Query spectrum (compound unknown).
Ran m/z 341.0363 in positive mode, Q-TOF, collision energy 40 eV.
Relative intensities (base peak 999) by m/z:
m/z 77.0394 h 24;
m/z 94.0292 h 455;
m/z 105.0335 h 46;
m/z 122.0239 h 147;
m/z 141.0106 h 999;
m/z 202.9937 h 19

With [M+H]+ as the ion type, we get M = 341.0363 - 1.0073 = 340.0290.
formula_candidates=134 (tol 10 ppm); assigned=C14H13ClN2O4S; error=+1.7 ppm; rdbe=9
Explained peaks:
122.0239 C6H4NO2+, loss of C8H10ClNO2S
94.0292 C5H4NO+, loss of C9H10ClNO3S
Give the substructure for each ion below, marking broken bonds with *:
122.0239 *C(=O)c1ncccc1O
94.0292 *c1ncccc1O
Compound: S(C)(=O)(=O)c1ccc(CNC(=O)c2ncccc2O)cc1Cl; Formula: C14H13ClN2O4S
